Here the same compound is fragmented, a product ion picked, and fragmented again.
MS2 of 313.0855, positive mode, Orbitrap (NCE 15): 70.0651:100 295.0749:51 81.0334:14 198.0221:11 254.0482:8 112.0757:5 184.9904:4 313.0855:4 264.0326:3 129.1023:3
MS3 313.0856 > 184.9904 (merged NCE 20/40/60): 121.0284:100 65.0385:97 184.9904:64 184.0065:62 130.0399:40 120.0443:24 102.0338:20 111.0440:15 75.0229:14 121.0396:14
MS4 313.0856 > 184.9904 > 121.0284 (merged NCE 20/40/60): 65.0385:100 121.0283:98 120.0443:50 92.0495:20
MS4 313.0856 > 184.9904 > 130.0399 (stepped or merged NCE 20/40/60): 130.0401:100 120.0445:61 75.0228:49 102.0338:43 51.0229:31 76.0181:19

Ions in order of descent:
C13H17N2O5S+ -(C6H12N2O)-> C7H5O4S+ -(O2S)-> C7H5O2+
Question: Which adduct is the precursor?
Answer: [M+H]+
Question: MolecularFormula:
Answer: C13H16N2O5S
Question: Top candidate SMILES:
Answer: CNC(=O)C1CCCN1S(=O)(=O)c1ccccc1C(=O)O
